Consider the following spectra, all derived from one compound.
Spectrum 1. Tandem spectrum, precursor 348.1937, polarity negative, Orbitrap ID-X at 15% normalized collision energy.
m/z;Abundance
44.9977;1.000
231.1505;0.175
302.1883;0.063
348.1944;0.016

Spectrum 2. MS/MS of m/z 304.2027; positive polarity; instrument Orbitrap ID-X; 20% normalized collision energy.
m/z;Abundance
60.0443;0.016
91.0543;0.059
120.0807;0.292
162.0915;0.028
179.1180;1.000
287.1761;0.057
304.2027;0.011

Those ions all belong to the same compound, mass 303.1955 from 348.1937 as [M+HCOO]-, 303.1954 from 304.2027 as [M+H]+.
Question: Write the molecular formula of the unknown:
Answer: C17H25N3O2
Question: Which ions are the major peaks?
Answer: from the [M+H]+ precursor, 287.1761 C17H23N2O2+; 179.1180 C10H15N2O+; 120.0807 C8H10N+; 91.0543 C7H7+
Question: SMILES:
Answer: NC(=O)CCN(Cc1ccccc1)C(=O)NC1CCCCC1
